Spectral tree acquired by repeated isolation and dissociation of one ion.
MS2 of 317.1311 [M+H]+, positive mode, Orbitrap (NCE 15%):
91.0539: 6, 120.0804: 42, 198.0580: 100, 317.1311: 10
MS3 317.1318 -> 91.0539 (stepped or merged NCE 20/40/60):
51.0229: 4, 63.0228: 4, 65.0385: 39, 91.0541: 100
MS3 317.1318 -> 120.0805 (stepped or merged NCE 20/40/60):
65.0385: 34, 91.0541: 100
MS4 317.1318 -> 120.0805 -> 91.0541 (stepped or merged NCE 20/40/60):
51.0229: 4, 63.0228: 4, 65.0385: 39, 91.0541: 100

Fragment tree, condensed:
C17H21N2O2S+ -(C10H14N2O2S)-> C7H7+
C17H21N2O2S+ -(C9H11NO2S)-> C8H10N+ -(CH3N)-> C7H7+
What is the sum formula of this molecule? C17H20N2O2S
Q: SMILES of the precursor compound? CCOC(=O)c1c(N)sc2c1CCN(Cc1ccccc1)C2
Name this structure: Tinoridine
